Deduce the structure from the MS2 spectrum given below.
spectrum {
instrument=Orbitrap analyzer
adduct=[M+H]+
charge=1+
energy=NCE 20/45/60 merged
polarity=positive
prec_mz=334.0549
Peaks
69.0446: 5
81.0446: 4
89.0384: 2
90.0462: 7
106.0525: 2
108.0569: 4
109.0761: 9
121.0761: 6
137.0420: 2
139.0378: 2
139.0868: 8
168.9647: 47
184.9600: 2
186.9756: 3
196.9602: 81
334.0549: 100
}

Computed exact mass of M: 333.0477. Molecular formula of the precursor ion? C15H17BrN3O+. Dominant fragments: 196.9602 C8H6BrO+; 168.9647 C7H6Br+; 121.0761 C7H9N2+; 109.0761 C6H9N2+; 90.0462 C7H6+; 81.0446 C4H5N2+; 69.0446 C3H5N2+. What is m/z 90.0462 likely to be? C7H6+. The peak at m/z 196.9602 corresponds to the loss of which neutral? C7H11N3. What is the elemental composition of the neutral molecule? C15H16BrN3O. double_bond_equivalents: 9. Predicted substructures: amide; benzene ring; imidazole; aryl bromide. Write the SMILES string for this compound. Cc1c(Br)cccc1C(=O)N1CC(Cn2ccnc2)C1.
